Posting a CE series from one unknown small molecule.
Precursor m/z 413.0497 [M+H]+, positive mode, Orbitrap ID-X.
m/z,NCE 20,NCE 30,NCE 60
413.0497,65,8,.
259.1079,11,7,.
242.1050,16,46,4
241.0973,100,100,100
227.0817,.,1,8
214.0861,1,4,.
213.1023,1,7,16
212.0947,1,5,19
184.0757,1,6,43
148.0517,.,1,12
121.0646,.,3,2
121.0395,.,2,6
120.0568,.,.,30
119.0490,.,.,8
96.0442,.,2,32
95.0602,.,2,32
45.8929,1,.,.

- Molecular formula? C20H17BrN2O3
- Please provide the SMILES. COc1ccc(C(=O)Nc2cccnc2)cc1COc1ccccc1Br
